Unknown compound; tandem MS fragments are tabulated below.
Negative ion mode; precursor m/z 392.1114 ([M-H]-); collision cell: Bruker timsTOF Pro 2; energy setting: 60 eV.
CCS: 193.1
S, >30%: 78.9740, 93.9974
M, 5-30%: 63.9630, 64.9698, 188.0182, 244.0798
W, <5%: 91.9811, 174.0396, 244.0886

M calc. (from [M-H]-): 392.1114 + 1.0073 = 393.1187 Da
10 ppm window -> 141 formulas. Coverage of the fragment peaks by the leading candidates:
C18H23N3O3S2 +1.5 ppm, 99%
C13H18F3N7O2S -2.0 ppm, 100%
C23H20FNO2S -3.1 ppm, 100%
Rather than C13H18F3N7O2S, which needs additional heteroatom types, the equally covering C18H23N3O3S2 is selected (+1.5 ppm, RDBE 9).
Subformula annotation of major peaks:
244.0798 C14H14NOS-, loss of C4H8N2O2S
188.0182 C10H6NOS-, loss of C8H16N2O2S
174.0396 C10H8NS-, loss of C8H14N2O3S
93.9974 CH4NO2S-, loss of C17H18N2OS
78.9740 HNO2S-, loss of C18H21N2OS
64.9698 HO2S-, loss of C18H21N3OS
63.9630 O2S-, loss of C18H22N3OS
Taken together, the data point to C1CN(C(=O)c2cccc(-c3csc(C)n3)c2)CCC1CNS(C)(=O)=O (C18H23N3O3S2).
